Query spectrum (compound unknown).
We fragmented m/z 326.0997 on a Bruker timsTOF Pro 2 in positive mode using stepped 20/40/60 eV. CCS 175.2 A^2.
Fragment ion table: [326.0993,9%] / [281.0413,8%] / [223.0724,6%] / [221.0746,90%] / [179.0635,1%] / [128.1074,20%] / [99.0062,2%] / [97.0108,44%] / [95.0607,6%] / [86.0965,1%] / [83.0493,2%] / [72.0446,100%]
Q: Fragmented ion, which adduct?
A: [M+H]+
Q: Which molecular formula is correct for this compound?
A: C14H19N3O2S2
Q: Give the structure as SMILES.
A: CC(C)C(Sc1nnc(Cc2cccs2)o1)C(=O)N(C)C
